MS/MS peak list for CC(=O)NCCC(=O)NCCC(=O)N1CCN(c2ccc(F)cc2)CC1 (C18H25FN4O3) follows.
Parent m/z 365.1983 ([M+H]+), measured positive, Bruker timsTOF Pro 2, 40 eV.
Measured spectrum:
+++, above 30% of base peak: m/z 114.0558 / 126.0558 / 181.1144 / 235.1245
++, 5-30%: m/z 72.0448 / 138.0720 / 207.0927 / 252.1505
CCS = 191.7
